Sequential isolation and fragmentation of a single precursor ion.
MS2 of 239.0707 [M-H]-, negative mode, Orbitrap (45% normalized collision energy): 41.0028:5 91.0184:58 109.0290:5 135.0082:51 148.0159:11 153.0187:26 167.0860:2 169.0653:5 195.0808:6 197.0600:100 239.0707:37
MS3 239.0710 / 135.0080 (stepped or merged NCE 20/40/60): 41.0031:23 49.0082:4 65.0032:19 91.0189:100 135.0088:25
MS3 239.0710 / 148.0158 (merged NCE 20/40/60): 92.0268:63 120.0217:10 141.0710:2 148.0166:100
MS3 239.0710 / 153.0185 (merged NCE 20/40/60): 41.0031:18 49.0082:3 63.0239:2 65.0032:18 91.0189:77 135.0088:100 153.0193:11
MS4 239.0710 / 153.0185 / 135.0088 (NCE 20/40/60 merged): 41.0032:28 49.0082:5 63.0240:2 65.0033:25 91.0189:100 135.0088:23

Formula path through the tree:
C15H11O3-, minus C8H8 gives C7H3O3-
C15H11O3-, minus C7H7 gives C8H4O3-
- Neutral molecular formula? C15H12O3
- Assigned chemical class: Flavonoids
- Identity: 7-hydroxyflavanone
- Proposed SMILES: O=C1CC(c2ccccc2)Oc2cc(O)ccc21
- Reported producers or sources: Virola surinamensis, Zuccagnia punctata and 3 more
